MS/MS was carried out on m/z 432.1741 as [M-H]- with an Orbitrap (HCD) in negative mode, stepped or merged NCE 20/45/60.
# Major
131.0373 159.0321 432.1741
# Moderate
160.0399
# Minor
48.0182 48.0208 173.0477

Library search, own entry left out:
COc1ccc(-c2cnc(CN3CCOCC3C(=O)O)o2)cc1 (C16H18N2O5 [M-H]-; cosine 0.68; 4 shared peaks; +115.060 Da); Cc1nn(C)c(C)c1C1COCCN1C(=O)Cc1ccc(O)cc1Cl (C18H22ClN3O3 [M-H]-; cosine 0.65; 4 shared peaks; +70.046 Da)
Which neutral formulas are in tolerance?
C25H27N3O2S (-2.4 ppm), C16H29FN7O2PS (-2.6 ppm), C14H24FN9O6 (-4.6 ppm); 78 CHNOPSFCl formulas within 5 ppm
Top-ranked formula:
C25H27N3O2S
Exercise: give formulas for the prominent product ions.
160.0399 C9H6NO2-; 159.0321 C9H5NO2-; 131.0373 C8H5NO-
For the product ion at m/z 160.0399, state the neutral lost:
C16H20N2S
Class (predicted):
Organoheterocyclic compounds > Diazinanes > Piperazines
Suggested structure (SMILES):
O=c1ccc2ccc(OCCCCN3CCN(c4cccc5sccc45)CC3)cc2[nH]1
Compound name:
Brexpiprazole
